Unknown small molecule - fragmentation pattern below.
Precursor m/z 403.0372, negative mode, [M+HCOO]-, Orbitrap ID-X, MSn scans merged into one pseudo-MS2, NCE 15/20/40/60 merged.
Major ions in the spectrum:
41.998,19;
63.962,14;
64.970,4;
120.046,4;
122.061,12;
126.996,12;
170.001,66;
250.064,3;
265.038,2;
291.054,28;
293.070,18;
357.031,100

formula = C14H15ClN2O5S
groups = amide, sulfone, phenol, benzene ring, aryl chloride
smiles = NC(=O)C1CCS(=O)(=O)C12CN(C(=O)c1ccc(Cl)c(O)c1)C2
